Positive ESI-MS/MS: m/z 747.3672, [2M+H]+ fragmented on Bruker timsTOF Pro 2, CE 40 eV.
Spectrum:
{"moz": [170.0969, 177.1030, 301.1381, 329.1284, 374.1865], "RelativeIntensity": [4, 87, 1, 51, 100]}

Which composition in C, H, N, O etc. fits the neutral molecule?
C23H23N3O2
Which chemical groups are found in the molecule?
amide, aniline nitrogen, benzene ring
Structure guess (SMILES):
CN(C)C(=O)c1cccc(NCC(=O)Nc2ccccc2-c2ccccc2)c1
